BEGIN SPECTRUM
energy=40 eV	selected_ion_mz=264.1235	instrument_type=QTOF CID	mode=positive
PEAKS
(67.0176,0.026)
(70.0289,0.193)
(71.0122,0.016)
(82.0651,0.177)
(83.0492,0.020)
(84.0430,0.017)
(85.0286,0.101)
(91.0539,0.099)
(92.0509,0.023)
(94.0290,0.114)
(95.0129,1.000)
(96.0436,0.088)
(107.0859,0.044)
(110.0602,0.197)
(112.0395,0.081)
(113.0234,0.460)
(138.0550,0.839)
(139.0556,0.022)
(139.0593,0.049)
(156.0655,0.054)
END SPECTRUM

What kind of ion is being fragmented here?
[M+H]+
Which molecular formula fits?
C14H17NO4
Structure, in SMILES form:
Cc1ccccc1OCCNC(=O)C1CC1C(=O)O
